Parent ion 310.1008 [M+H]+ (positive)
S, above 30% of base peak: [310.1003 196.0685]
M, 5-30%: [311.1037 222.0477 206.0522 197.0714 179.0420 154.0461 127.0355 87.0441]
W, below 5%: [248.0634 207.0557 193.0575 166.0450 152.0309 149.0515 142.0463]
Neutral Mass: 309.0925
Formula: C14H13F2N3O3
Precursor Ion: C14H14F2N3O3+
Rdbe: 9
Groups: amide, benzene ring, pyrazole, aryl fluoride
Smiles: O=C(Nc1cc(-c2c(F)cccc2F)[nH]n1)C1COCCO1
Instrument: Bruker timsTOF Pro 2
Collision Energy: stepped 20/40/60 eV
Ccs: 168.1
